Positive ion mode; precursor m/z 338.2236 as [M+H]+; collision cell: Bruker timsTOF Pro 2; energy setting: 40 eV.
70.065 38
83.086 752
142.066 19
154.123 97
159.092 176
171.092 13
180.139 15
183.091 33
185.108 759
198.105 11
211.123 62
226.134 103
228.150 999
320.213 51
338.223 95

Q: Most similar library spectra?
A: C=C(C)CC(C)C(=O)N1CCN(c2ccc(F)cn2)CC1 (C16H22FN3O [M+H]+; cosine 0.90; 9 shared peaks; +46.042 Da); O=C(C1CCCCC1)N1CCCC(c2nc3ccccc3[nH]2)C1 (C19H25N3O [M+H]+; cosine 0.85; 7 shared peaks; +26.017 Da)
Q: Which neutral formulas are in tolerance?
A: C18H28FN3O2 (-0.7 ppm), C21H27N3O (+2.7 ppm), C10H27N9O4 (-6.8 ppm), C18H31N3OS (-7.3 ppm), C15H32ClN3O3 (+9.2 ppm); 17 CHNOPSFCl formulas within 10 ppm
Q: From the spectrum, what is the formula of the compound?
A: C21H27N3O
Q: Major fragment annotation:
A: 228.150 C14H18N3+, 226.134 C14H16N3+, 185.108 C12H13N2+, 159.092 C10H11N2+, 83.086 C6H11+
Q: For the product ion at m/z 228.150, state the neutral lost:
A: C7H10O
Q: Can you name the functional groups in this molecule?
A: amide, benzene ring, pyridine, piperazine
Q: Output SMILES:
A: Cc1cc(N2CCN(C(=O)C3CCCCC3)CC2)nc2ccccc12
